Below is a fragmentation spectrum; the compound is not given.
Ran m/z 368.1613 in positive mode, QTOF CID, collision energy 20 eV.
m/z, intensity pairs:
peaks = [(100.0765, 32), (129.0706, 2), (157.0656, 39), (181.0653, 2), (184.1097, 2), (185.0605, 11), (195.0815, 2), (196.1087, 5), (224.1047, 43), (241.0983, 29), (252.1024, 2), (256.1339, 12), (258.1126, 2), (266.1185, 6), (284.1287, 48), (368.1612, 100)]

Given [M+H]+, one obtains M = 368.1613 - 1.0073 = 367.1540 Da.
Within 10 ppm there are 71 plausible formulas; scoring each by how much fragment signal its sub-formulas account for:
C13H21N9O2S +0.4 ppm, 100%
C11H23FN7O4P +1.9 ppm, 100%
C20H21N3O4 +2.2 ppm, 100%
C10H19F2N9O4 +3.3 ppm, 100%
C14H22N7O3P +5.0 ppm, 100%
Fragment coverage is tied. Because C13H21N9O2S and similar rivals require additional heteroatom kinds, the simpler C20H21N3O4 is chosen (+2.2 ppm; RDBE 12).
Working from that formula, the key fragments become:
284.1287 C17H18NO3+, loss of C3H4N2O
266.1185 C17H16NO2+, loss of C3H6N2O2
256.1339 C16H18NO2+, loss of C4H4N2O2
224.1047 C10H14N3O3+, loss of C10H8O
196.1087 C9H14N3O2+, loss of C11H8O2
185.0605 C12H9O2+, loss of C8H13N3O2
157.0656 C11H9O+, loss of C9H13N3O3
100.0765 C5H10NO+, loss of C15H12N2O3
Here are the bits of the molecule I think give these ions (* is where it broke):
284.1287 *C1CC(OC)CN1C(=O)COc1ccc2ccccc2c1
256.1339 *C1CC(*)N(C(=O)COc2ccc3ccccc3c2)C1
224.1047 *CC(=O)N1CC(OC)CC1c1nnc(C)o1
196.1087 *CC(=O)N1CC(*)CC1c1nnc(C)o1
This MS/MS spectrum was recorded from n1nc(C)oc1C1CC(OC)CN1C(=O)COc1ccc2ccccc2c1, which has the formula C20H21N3O4.
Note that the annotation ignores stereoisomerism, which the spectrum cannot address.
